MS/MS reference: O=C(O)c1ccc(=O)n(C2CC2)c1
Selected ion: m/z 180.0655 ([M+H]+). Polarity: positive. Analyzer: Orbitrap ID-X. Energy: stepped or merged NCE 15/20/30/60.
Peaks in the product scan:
180.0655 100;
140.0340 18;
41.0385 9;
122.0235 7;
51.0227 5;
78.0334 4;
79.0175 3;
112.0389 2;
162.0549 2
